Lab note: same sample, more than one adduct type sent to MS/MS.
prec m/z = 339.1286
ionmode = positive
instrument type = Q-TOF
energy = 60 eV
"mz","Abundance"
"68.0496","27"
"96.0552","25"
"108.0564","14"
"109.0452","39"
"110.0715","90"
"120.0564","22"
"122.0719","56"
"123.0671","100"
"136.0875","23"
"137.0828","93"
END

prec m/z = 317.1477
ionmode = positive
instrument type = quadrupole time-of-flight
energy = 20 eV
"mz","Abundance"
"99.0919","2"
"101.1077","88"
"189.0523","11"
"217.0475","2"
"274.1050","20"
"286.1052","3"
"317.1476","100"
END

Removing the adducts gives 316.1394 from 339.1286 as [M+Na]+, 316.1404 from 317.1477 as [M+H]+.
Which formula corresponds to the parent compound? C15H19F3N2O2
Write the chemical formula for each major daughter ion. from the [M+H]+ precursor, 286.1052 C14H15F3NO2+, 274.1050 C13H15F3NO2+, 189.0523 C9H8F3O+, 101.1077 C5H13N2+
Report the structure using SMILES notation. CN1CCN(C(=O)CCc2ccccc2OC(F)(F)F)CC1
